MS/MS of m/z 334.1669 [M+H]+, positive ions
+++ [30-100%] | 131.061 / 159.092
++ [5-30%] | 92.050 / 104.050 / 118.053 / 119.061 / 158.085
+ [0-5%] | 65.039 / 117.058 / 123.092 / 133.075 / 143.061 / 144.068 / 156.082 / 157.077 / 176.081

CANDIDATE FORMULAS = C12H25F2NO7 (-0.9 ppm), C19H19N5O (+2.0 ppm), C18H24ClN3O (-3.5 ppm), C15H27NO5S (-4.1 ppm), C14H19F4N5 (+5.9 ppm); 36 CHNOPSFCl formulas within 10 ppm
FORMULA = C19H19N5O
FRAGMENTS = 159.092 C10H11N2+, 131.061 C8H7N2+, 119.061 C7H7N2+, 104.050 C7H6N+, 92.050 C6H6N+
SMILES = C#CCNC(=O)c1ccc(NCCCc2nc3ccccc3[nH]2)nc1
INSTRUMENT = Bruker timsTOF Pro 2
COLLISION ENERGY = 60 eV
CCS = 182.6
